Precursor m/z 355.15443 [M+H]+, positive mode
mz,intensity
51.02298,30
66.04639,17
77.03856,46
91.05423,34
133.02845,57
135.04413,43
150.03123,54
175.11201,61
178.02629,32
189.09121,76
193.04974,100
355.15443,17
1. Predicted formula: C21H22O5
2. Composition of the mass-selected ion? C21H23O5+
3. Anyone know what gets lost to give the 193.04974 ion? C11H14O
4. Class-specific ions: 91.05423 = benzyl/tropylium, 77.03856 = phenyl
5. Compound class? Phenylpropanoids and polyketides > Linear 1,3-diarylpropanoids > Chalcones and dihydrochalcones
6. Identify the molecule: Licochalcone D
7. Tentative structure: c1(CC=C(C)C)cc(C(=O)C=Cc2ccc(O)c(O)c2OC)ccc1O
8. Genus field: Glycyrrhiza
9. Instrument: Orbitrap ID-X, MSn scans merged into one pseudo-MS2
10. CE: stepped or merged NCE 20/30/40/60
